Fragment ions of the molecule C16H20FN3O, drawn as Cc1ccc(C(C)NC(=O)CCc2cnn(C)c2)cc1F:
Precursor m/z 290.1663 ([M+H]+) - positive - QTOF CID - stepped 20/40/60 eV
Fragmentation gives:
91.0549 24
95.0610 28
109.0453 8 C7H6F+
115.0547 44 C9H7+
117.0704 24 C9H9+
122.0531 3 C8H7F+
135.0610 6 C9H8F+
137.0764 100 C9H10F+
154.0979 29 C7H12N3O+
290.1670 29 C16H21FN3O+
